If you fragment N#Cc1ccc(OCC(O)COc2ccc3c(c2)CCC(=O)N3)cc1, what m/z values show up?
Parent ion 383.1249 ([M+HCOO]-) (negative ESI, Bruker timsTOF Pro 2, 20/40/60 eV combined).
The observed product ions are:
strong (>30%): 161.048 [C9H7NO2-] 337.119 [C19H17N2O4-]
medium (5-30%): 118.030 [C7H4NO-] 133.053 [C8H7NO-] 160.041 [C9H6NO2-] 132.045 [C8H6NO-]
